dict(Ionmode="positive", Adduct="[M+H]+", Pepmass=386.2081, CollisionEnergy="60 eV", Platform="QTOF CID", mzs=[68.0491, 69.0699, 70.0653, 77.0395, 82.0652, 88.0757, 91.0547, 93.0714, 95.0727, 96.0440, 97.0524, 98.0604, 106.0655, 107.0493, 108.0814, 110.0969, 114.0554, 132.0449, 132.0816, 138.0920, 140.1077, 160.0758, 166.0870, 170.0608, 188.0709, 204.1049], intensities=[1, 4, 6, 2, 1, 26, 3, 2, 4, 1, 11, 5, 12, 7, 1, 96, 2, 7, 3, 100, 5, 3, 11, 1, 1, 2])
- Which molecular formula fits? C21H27N3O4
- SMILES: Cc1nc(CC(C)C)oc1C(=O)Nc1ccc(CC(=O)N2CCOCC2)cc1
